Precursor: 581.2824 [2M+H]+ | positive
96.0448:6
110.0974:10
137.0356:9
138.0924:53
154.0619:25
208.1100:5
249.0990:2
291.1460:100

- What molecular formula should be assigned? C14H18N4O3
- Annotated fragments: 291.1460 C14H19N4O3+, 154.0619 C6H8N3O2+, 138.0924 C8H12NO+, 137.0356 C6H5N2O2+, 110.0974 C7H12N+
- Please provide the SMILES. COc1cnc(C(=O)NC2CC(=O)N(C3CC3C)C2)nc1
- Name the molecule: 5-methoxy-N-[1-(2-methylcyclopropyl)-5-oxopyrrolidin-3-yl]pyrimidine-2-carboxamide
- MS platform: Bruker timsTOF Pro 2
- Which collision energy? stepped 20/40/60 eV
- CCS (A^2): 232.4
